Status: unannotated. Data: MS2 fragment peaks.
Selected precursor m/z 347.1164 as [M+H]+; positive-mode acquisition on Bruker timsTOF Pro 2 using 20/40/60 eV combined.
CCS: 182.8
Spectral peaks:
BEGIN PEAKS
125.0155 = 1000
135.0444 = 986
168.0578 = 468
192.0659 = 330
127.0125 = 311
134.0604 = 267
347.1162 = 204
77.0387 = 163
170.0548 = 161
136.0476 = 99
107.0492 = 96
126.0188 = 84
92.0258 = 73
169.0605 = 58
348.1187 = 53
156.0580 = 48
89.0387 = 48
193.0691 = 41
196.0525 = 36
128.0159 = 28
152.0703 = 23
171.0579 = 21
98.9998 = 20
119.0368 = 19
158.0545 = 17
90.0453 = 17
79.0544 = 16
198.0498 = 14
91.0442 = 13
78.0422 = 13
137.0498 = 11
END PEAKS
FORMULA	C18H19ClN2O3
SMILES	c1ccc(Cl)c(CN(C)CC(=O)NC(=O)c2ccc(OC)cc2)c1
